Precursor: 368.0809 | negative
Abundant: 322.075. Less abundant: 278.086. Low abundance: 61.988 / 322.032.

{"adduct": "[M+HCOO]-", "formula": "C15H17NO5S", "groups": "carboxylic acid, amide, sulfone, benzene ring", "smiles": "CS(=O)(=O)c1cc(NC(=O)CC2C=CCC2)cc(C(=O)O)c1", "instrument": "Orbitrap ID-X", "collision_energy": "NCE 15%"}
